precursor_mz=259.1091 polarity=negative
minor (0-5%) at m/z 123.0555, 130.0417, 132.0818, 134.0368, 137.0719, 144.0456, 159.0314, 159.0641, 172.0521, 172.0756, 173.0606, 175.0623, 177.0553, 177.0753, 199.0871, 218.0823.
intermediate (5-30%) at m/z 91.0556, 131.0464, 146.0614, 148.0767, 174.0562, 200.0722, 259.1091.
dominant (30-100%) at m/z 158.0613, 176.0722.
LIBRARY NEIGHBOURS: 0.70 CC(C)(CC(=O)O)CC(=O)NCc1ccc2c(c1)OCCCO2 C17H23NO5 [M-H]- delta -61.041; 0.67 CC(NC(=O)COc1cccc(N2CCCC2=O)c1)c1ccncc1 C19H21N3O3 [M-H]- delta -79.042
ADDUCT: [M-H]-
FORMULA: C14H16N2O3
SMILES: Cc1noc(C)c1N(C)Cc1ccccc1C(=O)O
NAME: 2-{[(3,5-dimethyl-1,2-oxazol-4-yl)(methyl)amino]methyl}benzoic acid
INSTRUMENT: Bruker timsTOF Pro 2
COLLISION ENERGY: 20 eV
CCS: 160.3
